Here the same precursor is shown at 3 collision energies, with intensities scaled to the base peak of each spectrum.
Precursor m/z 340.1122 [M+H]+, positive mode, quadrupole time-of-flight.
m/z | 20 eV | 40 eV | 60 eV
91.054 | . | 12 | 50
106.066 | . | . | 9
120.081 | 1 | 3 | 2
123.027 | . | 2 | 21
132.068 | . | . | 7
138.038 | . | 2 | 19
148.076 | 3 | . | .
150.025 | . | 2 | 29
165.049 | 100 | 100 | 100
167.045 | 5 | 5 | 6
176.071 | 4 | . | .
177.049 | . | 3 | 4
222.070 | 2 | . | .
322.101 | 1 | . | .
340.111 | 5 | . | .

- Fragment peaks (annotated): 165.049 C8H9N2S+, 150.025 C7H6N2S+, 91.054 C7H7+
- From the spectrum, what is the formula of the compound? C18H17N3O2S
- Best-matching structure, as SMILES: Cc1ccc2nc(NC(=O)CNC(=O)Cc3ccccc3)sc2c1
